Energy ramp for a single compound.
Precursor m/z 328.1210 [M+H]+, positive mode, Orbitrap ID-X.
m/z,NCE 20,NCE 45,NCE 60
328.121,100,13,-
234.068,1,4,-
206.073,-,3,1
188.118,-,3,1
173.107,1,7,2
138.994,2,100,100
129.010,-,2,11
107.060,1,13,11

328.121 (C18H19ClN3O+) rules the low-energy spectrum, and 138.994 (C7H4ClO+) rules the high-energy one.
{"fragments": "138.994 C7H4ClO+; 107.060 C6H7N2+", "formula": "C18H18ClN3O", "smiles": "O=C(c1cccc(Cl)c1)N1CCC2CN(c3ccccn3)CC21"}
